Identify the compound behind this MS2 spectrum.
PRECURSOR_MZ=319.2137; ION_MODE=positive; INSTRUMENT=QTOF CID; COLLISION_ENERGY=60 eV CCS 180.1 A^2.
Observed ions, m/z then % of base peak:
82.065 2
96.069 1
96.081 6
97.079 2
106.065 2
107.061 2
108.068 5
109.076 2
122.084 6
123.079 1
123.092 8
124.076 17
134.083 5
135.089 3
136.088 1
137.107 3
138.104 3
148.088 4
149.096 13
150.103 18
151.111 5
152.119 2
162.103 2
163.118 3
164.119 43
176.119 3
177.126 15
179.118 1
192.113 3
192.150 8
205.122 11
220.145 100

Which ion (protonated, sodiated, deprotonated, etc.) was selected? [M+H]+. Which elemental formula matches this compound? C17H26N4O2. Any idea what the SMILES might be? CCc1cc(N2CCCC(O)(C(=O)N3CCCC3)C2)nc(C)n1. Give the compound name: 1-(6-ethyl-2-methylpyrimidin-4-yl)-3-(pyrrolidine-1-carbonyl)piperidin-3-ol.
